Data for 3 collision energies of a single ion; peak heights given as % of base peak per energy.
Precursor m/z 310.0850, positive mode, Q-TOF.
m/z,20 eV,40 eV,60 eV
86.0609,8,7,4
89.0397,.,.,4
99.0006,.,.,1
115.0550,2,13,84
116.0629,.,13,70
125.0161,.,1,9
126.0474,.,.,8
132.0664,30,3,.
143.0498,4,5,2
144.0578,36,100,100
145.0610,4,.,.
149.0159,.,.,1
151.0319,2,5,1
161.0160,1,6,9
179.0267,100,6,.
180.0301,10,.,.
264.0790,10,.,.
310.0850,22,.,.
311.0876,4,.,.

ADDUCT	[M+H]+
FRAGMENTS	179.0267 C10H8ClO+; 132.0664 C5H10NO3+; 116.0629 C9H8+; 115.0550 C9H7+
FORMULA	C15H16ClNO4
SMILES	O=C(O)C1CN(C(=O)C2CC2c2cccc(Cl)c2)CCO1
